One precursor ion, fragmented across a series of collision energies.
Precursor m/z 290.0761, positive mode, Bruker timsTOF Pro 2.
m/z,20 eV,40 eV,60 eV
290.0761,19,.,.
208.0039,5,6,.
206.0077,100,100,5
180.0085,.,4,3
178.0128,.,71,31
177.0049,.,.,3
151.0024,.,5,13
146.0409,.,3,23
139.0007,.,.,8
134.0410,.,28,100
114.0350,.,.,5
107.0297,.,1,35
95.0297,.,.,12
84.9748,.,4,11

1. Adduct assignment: [M+H]+
2. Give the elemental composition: C14H12FN3OS
3. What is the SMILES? CN(CCC#N)C(=O)c1csc(-c2ccccc2F)n1
